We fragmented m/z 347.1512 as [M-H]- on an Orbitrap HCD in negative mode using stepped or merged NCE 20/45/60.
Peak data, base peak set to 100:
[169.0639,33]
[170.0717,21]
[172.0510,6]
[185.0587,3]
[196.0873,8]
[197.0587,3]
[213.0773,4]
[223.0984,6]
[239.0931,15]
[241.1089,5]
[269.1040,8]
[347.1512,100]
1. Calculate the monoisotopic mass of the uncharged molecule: 348.1586
2. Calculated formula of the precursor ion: C20H19N4O2-
3. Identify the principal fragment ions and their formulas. 269.1040 C14H13N4O2-, 239.0931 C13H11N4O-, 223.0984 C13H11N4-, 170.0717 C10H8N3-, 169.0639 C10H7N3-
4. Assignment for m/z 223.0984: C13H11N4-
5. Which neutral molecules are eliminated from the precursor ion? C6H6 (benzene) to 269.1040
6. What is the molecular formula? C20H20N4O2
7. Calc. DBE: 13
8. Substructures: amide, alcohol, aniline nitrogen, benzene ring, pyrimidine
9. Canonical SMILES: CC(NC(=O)c1ccc(Nc2ncccn2)cc1)C(O)c1ccccc1
